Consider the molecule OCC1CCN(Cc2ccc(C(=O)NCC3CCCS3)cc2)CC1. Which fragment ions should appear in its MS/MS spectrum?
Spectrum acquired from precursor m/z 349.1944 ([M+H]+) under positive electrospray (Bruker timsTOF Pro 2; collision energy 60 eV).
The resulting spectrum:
m/z | Int. | annotation
:-: | :-: | :-:
77.0398 | 0.08 | C6H5+
79.0555 | 0.04 | C6H7+
87.0276 | 0.03 | C4H7S+
91.0553 | 0.17 | C7H7+
99.0273 | 0.02 | C5H7S+
100.0353 | 0.03 | C5H8S+
105.0345 | 0.06 | C7H5O+
106.0663 | 1.00 | C7H8N+
107.0502 | 0.03 | C7H7O+
118.0421 | 0.03 | C8H6O+
129.0707 | 0.02 | C10H9+
134.0610 | 0.10 | C8H8NO+
